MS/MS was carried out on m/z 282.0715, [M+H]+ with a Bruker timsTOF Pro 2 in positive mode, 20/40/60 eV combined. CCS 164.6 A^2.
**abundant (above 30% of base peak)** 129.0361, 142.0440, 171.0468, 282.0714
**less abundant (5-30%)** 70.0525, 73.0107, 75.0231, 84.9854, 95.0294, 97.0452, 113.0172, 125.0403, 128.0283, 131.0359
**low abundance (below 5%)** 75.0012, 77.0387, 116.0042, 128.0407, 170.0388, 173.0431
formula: C12H12FN3O2S
smiles: CCc1nnc(NC(=O)COc2ccc(F)cc2)s1
